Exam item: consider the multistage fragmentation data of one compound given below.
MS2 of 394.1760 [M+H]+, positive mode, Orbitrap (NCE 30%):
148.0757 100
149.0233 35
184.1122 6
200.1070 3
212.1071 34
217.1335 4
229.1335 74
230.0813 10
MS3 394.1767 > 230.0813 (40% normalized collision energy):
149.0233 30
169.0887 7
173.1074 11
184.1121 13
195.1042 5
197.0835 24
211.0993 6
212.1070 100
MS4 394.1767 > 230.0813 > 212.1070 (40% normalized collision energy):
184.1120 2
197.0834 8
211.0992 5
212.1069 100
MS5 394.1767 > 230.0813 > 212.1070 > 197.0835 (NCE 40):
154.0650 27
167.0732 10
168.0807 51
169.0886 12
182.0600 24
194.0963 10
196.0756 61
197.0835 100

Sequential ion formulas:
C22H24N3O4+ -(C9H12N2O)-> C13H12NO3+
1. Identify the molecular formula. C22H23N3O4
2. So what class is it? Piperidines / N-acylpiperidines
3. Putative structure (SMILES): Cc1ccc2c(c1)C(=O)NC1(CCN(C(=O)c3ccc4c(c3)OCO4)CC1)N2C
